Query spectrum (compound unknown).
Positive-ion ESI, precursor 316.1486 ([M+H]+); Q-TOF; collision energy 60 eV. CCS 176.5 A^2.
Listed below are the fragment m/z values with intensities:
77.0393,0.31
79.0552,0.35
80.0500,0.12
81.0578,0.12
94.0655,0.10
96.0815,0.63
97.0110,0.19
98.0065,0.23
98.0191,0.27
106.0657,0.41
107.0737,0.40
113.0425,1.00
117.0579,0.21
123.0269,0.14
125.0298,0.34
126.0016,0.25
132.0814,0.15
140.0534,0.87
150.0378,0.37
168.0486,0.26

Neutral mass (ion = [M+H]+): 316.1486 - 1.0073 = 315.1413 Da.
Searched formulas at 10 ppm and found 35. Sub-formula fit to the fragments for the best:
C14H22FN3O2S -1.1 ppm, 100%
C17H21N3OS +2.5 ppm, 100%
C14H25N3OS2 -8.2 ppm, 100%
Although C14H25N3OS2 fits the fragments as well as C17H21N3OS does, the formula is C17H21N3OS (+2.5 ppm, RDBE 9).
Can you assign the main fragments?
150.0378 C8H8NS+, loss of C9H14N2O
140.0534 C7H10NS+, loss of C10H12N2O
125.0298 C6H7NS+, loss of C11H15N2O
107.0737 C7H9N+, loss of C10H13N2OS
106.0657 C7H8N+, loss of C10H14N2OS
79.0552 C6H7+, loss of C11H15N3OS
77.0393 C6H5+, loss of C11H17N3OS; phenyl
Pretty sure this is 1-[1-(4-tert-butyl-1,3-thiazole-5-carbonyl)-2,3-dihydro-1H-indol-2-yl]methanamine, C17H21N3OS, SMILES CC(C)(C)c1ncsc1C(=O)N1c2ccccc2CC1CN.
